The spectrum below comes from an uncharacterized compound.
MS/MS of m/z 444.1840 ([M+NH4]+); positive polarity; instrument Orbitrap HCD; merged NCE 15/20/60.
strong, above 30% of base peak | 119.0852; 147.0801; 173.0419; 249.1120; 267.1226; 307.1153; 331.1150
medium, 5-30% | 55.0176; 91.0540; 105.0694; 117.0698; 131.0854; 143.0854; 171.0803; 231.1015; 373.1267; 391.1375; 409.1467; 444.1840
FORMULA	C24H26O5S
GROUPS	alcohol; benzene ring; thiophene
SMILES	Cc1ccc(C2OC(CO)C(O)C(O)C2O)cc1Cc1ccc(-c2ccccc2)s1
